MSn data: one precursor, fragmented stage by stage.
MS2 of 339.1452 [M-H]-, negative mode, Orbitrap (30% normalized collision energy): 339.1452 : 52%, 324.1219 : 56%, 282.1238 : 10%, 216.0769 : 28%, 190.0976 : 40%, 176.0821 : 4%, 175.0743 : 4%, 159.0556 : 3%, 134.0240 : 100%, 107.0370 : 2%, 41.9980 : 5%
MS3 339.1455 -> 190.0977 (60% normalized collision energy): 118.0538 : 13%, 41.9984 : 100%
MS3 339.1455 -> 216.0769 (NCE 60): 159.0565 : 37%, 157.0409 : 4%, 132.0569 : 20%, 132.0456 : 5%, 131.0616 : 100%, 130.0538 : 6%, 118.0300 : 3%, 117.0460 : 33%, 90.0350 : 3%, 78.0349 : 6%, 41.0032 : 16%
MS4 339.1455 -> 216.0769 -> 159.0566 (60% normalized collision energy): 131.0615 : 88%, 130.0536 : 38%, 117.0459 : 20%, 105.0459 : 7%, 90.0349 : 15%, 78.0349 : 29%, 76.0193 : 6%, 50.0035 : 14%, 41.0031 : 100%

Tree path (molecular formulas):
C18H19N4O3- -(C8H7NO2)-> C10H12N3O-
C18H19N4O3- -(C7H9NO)-> C11H10N3O2- -(C2H3NO)-> C9H7N2O-
1. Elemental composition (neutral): C18H20N4O3
2. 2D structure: COc1ccc(NC(=O)Cn2c(C)cc(-c3nnc(C)o3)c2C)cc1
